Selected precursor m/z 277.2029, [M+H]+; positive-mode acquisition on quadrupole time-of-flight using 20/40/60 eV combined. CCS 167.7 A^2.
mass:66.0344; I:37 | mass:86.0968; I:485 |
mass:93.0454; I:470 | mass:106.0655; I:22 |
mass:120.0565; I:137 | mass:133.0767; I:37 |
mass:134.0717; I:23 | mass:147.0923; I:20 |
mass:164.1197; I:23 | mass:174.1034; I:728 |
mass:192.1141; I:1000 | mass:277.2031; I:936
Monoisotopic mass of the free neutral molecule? 276.1950. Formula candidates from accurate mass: C15H24N4O (+2.2 ppm), C14H29ClN2O (-4.4 ppm), C14H28O5 (+7.1 ppm), C8H21FN10 (+7.8 ppm); 8 CHNOPSFCl formulas within 10 ppm. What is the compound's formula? C15H24N4O. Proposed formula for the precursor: C15H25N4O+. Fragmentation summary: 192.1141 C10H14N3O+, 174.1034 C10H12N3+, 120.0565 C6H6N3+, 93.0454 C5H5N2+, 86.0968 C5H12N+, 66.0344 C4H4N+. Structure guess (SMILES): Cc1nccc(C(=O)NCC(C)(C)N2CCCCC2)n1.
